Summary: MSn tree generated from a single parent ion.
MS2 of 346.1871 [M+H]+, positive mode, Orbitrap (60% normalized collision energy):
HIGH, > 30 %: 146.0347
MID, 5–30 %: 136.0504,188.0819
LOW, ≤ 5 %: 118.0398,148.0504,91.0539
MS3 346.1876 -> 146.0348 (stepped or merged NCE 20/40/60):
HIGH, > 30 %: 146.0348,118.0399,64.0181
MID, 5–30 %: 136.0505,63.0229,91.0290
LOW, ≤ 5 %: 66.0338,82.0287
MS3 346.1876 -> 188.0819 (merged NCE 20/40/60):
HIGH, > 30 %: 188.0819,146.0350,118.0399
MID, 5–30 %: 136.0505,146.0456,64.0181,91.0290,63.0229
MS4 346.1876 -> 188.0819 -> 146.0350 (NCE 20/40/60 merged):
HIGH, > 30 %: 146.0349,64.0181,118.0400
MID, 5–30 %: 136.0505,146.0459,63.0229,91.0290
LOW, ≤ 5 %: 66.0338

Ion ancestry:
C17H24N5O3+ -(C10H20N2O2)-> C7H4N3O+
C17H24N5O3+ -(C7H14N2O2)-> C10H10N3O+ -(C3H6)-> C7H4N3O+
Question: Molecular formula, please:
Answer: C17H23N5O3
Question: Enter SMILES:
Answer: COCC(=O)N1CCN(C(=O)c2cnc3c(cnn3C(C)C)c2)CC1
